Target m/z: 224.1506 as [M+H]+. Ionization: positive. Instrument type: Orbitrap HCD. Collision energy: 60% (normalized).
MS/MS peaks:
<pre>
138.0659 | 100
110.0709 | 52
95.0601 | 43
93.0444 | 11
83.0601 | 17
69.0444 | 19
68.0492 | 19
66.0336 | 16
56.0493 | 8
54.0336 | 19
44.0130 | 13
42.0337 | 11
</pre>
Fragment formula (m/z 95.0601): C5H7N2+
Which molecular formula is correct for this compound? C10H17N5O
Calculate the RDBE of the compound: 5
What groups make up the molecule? amide; primary amine; tertiary amine; pyrrolidine; pyrazole
Compound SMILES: Cn1cc(CN2CCC(N)C2)c(C(N)=O)n1
